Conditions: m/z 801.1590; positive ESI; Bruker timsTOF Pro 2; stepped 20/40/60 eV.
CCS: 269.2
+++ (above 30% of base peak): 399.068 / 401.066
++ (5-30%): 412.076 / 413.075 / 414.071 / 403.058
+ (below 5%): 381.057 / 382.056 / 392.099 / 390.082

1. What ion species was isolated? [2M+Na]+
2. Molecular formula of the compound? C20H20ClNO3S
3. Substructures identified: amide, sulfone, benzene ring, aryl chloride
4. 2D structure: c1cc(C(=O)N(C)C2CS(=O)(=O)c3ccc(Cl)cc32)ccc1C1CCC1
